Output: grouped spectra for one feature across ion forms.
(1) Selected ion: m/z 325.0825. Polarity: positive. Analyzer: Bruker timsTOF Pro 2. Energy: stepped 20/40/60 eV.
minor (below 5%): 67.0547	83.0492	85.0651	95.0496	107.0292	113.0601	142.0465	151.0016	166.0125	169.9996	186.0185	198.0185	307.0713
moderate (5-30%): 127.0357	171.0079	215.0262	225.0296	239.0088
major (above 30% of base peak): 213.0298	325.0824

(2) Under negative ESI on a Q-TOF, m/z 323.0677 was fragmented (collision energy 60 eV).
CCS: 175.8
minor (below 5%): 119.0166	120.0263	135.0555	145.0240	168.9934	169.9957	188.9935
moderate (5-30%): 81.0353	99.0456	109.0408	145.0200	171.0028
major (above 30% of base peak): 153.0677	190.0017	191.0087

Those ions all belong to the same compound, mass 324.0752 from 325.0825 as [M+H]+, 324.0750 from 323.0677 as [M-H]-.
Give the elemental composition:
C15H14F2N2O2S
What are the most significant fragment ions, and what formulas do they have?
from the [M+H]+ precursor, 239.0088 C10H5F2N2OS+; 225.0296 C10H7F2N2S+; 213.0298 C9H7F2N2S+; 113.0601 C6H9O2+
Connectivity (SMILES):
CC1CC(C(=O)Nc2nc(-c3cc(F)ccc3F)cs2)CO1
